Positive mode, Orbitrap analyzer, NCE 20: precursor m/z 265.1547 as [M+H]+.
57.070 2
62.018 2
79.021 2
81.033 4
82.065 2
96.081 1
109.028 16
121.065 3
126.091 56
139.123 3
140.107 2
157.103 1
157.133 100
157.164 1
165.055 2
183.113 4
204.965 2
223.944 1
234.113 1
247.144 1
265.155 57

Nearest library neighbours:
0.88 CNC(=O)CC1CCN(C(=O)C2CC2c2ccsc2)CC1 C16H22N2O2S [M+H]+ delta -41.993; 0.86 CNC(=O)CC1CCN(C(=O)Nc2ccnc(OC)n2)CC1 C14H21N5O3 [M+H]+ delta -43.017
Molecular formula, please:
C14H20N2O3
Which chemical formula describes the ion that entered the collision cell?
C14H21N2O3+
Formula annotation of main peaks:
183.113 C9H15N2O2+, 157.133 C8H17N2O+, 139.123 C8H15N2+, 126.091 C7H12NO+, 109.028 C6H5O2+, 81.033 C5H5O+
What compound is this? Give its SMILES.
C(=O)(CC1CCN(C(=O)Cc2ccoc2)CC1)NC
